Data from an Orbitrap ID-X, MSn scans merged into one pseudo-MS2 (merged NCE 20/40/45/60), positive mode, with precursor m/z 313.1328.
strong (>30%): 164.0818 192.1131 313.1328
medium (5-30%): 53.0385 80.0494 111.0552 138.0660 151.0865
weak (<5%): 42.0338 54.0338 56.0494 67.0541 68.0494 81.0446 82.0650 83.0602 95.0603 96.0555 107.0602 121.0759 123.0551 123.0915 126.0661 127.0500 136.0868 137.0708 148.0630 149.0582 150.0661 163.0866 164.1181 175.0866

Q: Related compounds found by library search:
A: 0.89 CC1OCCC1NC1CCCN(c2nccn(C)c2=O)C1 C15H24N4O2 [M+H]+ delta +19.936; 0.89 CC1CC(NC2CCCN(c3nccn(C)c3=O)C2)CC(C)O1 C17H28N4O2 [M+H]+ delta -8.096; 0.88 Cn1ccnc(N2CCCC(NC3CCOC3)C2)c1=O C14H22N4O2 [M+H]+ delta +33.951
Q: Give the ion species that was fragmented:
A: [M+H]+
Q: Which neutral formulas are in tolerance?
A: C13H20N4O3S (-0.3 ppm), C14H13FN8 (+2.6 ppm), C12H24O7S (+4.0 ppm); 19 CHNOPSFCl formulas within 5 ppm
Q: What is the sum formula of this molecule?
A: C13H20N4O3S
Q: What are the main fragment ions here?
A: 192.1131 C10H14N3O+; 175.0866 C10H11N2O+; 164.0818 C8H10N3O+; 151.0865 C8H11N2O+; 138.0660 C6H8N3O+; 111.0552 C5H7N2O+; 80.0494 C5H6N+; 53.0385 C4H5+
Q: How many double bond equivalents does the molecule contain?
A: 6
Q: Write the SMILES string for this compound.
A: Cn1ccnc(N2CCCC(NS(=O)(=O)C3CC3)C2)c1=O
